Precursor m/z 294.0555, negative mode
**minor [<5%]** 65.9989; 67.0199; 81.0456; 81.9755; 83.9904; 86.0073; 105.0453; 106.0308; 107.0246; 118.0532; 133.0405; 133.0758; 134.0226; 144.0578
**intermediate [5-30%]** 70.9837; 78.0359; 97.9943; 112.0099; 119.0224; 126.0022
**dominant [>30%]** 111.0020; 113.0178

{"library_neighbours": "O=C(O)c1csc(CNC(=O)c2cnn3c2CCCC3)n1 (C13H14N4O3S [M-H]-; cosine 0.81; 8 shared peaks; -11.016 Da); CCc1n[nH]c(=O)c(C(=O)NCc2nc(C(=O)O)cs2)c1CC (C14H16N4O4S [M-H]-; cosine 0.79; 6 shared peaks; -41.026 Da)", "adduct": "[M-H]-", "formula": "C12H13N3O4S", "smiles": "CCc1noc(C)c1C(=O)NCc1nc(C(=O)O)cs1", "name": "2-{[(3-ethyl-5-methyl-1,2-oxazol-4-yl)formamido]methyl}-1,3-thiazole-4-carboxylic acid", "instrument": "Bruker timsTOF Pro 2", "collision_energy": "60 eV", "ccs": "169.5"}
